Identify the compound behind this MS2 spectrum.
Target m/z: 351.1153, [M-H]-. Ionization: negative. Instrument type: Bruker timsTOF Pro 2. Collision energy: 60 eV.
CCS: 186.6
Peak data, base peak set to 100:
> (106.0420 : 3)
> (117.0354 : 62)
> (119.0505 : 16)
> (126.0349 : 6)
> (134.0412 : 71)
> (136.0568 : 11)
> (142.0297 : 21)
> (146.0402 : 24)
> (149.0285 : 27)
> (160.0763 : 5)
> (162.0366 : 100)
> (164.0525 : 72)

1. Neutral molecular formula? C20H17FN2O3
2. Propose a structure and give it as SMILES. CC(NC(=O)C1CC(=O)Nc2cc(F)ccc21)c1cc2ccccc2o1
